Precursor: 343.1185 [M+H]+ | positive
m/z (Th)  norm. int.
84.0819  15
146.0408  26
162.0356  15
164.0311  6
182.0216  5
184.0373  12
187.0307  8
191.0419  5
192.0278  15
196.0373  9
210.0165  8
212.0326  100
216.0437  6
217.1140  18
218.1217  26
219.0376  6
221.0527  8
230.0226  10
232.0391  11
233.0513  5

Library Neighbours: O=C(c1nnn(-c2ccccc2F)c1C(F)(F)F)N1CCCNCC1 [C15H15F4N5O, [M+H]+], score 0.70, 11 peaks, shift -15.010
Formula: C15H14F4N4O
Diagnostic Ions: 84.0819 = tetrahydropyridinium (piperidine type)
Smiles: C1CCN(C(=O)c2nnn(-c3ccc(F)cc3)c2C(F)(F)F)CC1
Name: 1-[1-(4-fluorophenyl)-5-(trifluoromethyl)-1H-1,2,3-triazole-4-carbonyl]piperidine
Instrument: Bruker timsTOF Pro 2
Collision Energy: 40 eV
Ccs: 170.6
